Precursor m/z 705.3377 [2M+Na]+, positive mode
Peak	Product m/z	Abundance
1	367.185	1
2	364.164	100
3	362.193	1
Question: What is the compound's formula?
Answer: C19H23N3O3
Question: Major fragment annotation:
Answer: 364.164 C19H23N3NaO3+
Question: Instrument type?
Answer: Bruker timsTOF Pro 2
Question: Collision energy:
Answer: 40 eV
Question: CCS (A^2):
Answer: 272.9
